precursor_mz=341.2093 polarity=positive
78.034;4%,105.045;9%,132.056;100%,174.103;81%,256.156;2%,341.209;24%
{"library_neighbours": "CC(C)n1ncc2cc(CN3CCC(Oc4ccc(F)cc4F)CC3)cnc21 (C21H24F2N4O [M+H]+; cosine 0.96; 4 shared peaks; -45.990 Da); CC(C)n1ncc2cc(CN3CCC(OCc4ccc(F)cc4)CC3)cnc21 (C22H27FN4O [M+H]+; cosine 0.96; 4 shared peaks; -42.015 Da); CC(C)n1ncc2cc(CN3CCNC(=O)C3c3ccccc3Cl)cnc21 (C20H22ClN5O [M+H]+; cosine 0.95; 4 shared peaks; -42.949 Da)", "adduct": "[M+H]+", "formula": "C18H24N6O", "rdbe": "10", "smiles": "CC(C)n1ncc2cc(CNC3CCOC3c3nccn3C)cnc21", "name": "(2S,3S)-2-(1-methyl-1H-imidazol-2-yl)-N-{[1-(propan-2-yl)-1H-pyrazolo[3,4-b]pyridin-5-yl]methyl}oxolan-3-amine", "instrument": "Bruker timsTOF Pro 2", "collision_energy": "stepped 20/40/60 eV", "ccs": "181.1"}
